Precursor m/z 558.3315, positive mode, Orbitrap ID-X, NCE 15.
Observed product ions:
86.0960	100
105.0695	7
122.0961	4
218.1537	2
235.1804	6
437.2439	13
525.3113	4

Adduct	[M+H]+
Neutral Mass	557.3254
Candidate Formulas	C21H45ClF5N7O2 (-0.2 ppm), C34H43N3O4 (-2.0 ppm), C27H48F4NO4P (-2.7 ppm), C30H53ClNO2PS (+3.4 ppm), C27H40F5N7 (-4.1 ppm); 90 CHNOPSFCl formulas within 5 ppm
Formula	C34H43N3O4
Fragments	525.3113 C34H41N2O3+; 437.2439 C26H33N2O4+; 235.1804 C14H23N2O+; 122.0961 C8H12N+; 105.0695 C8H9+; 86.0960 C5H12N+
Class	Organic acids and derivatives > Carboxylic acids and derivatives > Amino acids, peptides, and analogues
Groups	amide, benzene ring
Smiles	Cc1cc(CCCC(CC(=O)NO)C(=O)NC(C(=O)NC(C)c2ccccc2)C(C)(C)C)ccc1-c1ccccc1
